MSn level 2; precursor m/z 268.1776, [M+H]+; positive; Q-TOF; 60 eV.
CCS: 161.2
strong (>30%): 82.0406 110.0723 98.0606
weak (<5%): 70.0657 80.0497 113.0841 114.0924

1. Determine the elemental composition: C12H21N5O2
2. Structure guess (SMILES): CCn1ncc(CN2CCCC2(COC)C(N)=O)n1
